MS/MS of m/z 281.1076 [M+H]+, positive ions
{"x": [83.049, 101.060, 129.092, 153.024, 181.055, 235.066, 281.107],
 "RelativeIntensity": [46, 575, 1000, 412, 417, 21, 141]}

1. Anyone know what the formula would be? C12H16N4O2S
2. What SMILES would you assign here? C(CC(=O)OCC)C(C)Sc1nc2ncncc2[nH]1
3. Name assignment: ethyl 4-(7H-purin-8-ylsulfanyl)pentanoate
4. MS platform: Bruker timsTOF Pro 2
5. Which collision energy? 20 eV
6. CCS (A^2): 166.0
